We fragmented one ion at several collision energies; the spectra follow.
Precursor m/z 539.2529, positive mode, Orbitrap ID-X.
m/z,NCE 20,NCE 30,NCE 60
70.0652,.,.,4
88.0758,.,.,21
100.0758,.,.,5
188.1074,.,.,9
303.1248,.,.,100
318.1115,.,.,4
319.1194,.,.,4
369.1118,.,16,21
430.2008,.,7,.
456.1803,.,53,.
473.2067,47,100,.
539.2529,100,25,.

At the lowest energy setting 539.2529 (C28H36ClN6O3+) is the base peak; at the highest, 303.1248 (C18H15N4O+) is.
1. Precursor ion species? [M+H]+
2. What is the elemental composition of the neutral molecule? C28H35ClN6O3
3. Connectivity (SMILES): C1CC(N2CCOCC2)CCc2c1ccc(Nc1ncc(Cl)c(NC3C4C=CC(C4)C3C(N)=O)n1)c2OC
